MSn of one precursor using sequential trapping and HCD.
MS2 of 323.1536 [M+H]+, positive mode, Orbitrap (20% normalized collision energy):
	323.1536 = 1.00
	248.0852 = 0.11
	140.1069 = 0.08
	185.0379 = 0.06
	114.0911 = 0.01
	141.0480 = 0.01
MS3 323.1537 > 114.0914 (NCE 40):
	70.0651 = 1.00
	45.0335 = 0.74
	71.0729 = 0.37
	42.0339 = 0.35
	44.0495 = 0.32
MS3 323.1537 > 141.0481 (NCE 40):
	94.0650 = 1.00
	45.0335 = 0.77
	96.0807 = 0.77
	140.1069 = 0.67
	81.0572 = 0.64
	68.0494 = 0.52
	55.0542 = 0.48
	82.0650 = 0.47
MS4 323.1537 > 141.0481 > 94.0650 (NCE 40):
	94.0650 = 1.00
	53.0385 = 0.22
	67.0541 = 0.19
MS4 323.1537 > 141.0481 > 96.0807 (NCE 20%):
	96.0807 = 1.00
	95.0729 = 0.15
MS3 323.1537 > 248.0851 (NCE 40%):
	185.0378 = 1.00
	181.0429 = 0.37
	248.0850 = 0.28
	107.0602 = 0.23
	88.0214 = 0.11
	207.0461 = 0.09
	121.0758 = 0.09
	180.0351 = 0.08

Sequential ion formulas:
C15H23N4O2S+ -(C9H11N3OS)-> C6H12NO+
C15H23N4O2S+ -(C9H14N2O2)-> C6H9N2S+ -(HNS)-> C6H8N+
C15H23N4O2S+ -(C3H9NO)-> C12H14N3OS+
Proposed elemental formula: C15H22N4O2S
Structure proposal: O=C(c1csc(NC2CC2)n1)N1CCC2OCCN(C)C2C1
